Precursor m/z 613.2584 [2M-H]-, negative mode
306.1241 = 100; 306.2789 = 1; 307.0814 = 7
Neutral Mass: 307.1332
Formula: C15H18FN3O3
Precursor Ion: C30H35F2N6O6-
Instrument: Bruker timsTOF Pro 2
Collision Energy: 40 eV
Ccs: 248.3
